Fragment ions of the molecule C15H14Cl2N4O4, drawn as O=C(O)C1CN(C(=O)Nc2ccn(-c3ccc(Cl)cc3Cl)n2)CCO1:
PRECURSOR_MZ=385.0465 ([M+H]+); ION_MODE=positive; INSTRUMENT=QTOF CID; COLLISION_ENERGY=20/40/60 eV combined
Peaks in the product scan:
385.0474 100
253.9887 96
86.0609 62
132.0661 43
210.9830 12
228.0097 9
219.0199 7
151.0188 7
191.0248 6
186.9832 5
183.9722 5
130.0505 4
185.9878 4
171.9719 4
198.9828 3
176.0141 3
339.0417 3
165.0219 3
212.9624 3
CCS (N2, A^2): 187.1
